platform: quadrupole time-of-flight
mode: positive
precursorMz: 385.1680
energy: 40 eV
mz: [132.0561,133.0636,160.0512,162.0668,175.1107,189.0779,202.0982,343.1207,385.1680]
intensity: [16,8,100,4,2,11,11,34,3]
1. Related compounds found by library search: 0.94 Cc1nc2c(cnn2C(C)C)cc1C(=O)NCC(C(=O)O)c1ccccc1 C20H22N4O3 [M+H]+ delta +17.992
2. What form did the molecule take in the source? [M+H]+
3. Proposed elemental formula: C20H21FN4O3
4. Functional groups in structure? carboxylic acid; amide; benzene ring; pyridine; pyrazole; aryl fluoride
5. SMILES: Cc1nc2c(cnn2C(C)C)cc1C(=O)NCC(C(=O)O)c1ccc(F)cc1
